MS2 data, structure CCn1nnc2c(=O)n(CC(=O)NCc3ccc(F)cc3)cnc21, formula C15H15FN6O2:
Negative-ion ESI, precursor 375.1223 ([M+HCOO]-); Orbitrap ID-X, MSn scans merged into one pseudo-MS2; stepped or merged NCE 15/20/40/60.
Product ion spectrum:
Tall, over 30%: 164.0576 [C6H6N5O-], 178.0733 [C7H8N5O-], 329.1165 [C15H14FN6O2-] | Medium, 5 to 30%: 41.9983 [CNO-], 65.9984, 94.0409, 107.0125, 108.0328, 108.0567, 120.0204, 122.0723, 136.0515
